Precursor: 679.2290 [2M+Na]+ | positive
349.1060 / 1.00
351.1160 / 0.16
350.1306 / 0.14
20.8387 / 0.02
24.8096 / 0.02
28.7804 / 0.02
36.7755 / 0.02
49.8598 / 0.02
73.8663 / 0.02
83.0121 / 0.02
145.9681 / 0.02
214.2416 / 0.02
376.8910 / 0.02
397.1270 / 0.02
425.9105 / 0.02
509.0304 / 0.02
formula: C16H17ClN6
instrument: Bruker timsTOF Pro 2
collision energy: 20 eV
ccs: 247.5
